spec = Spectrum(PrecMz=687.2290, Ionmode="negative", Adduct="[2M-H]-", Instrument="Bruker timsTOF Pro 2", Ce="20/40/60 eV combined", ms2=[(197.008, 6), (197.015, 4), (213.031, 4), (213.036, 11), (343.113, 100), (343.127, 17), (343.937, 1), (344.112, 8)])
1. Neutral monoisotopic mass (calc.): 344.1195
2. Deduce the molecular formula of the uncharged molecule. C18H20N2O3S
3. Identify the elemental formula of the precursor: C36H39N4O6S2-
4. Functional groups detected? amide; sulfonamide; benzene ring
5. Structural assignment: c1cc(NC(C)=O)ccc1S(=O)(=O)NC1CCc2cc(C)ccc21
